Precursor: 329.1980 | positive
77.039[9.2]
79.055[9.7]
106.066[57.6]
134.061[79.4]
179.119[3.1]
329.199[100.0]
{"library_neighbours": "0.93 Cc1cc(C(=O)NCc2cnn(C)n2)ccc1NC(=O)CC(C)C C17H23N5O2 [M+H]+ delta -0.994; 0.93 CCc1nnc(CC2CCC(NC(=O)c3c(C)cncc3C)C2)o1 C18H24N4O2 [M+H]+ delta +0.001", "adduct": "[M+H]+", "neutral_mass": "328.1899", "formula": "C18H24N4O2", "fragments": "179.119 C10H15N2O+; 134.061 C8H8NO+; 106.066 C7H8N+; 79.055 C6H7+; 77.039 C6H5+", "smiles": "CCc1nnc(CC2CCC(NC(=O)c3ccc(C)nc3C)C2)o1", "instrument": "Bruker timsTOF Pro 2", "collision_energy": "20/40/60 eV combined", "ccs": "182.7"}
